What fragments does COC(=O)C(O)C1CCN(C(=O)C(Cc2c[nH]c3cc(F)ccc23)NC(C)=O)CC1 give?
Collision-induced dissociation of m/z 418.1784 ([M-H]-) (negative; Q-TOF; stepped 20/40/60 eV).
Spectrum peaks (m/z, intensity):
115.051;14 "C4H7N2O2-"
129.084;5
183.115;100
211.108;13 "C10H15N2O3-"
330.048;3
337.154;5
358.161;13 "C19H21FN3O3-"
418.181;28 "C21H25FN3O5-"
